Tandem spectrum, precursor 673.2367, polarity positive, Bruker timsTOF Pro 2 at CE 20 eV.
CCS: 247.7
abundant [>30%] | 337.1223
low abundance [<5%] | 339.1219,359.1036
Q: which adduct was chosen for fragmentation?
[2M+H]+
Formula:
C16H20N2O4S
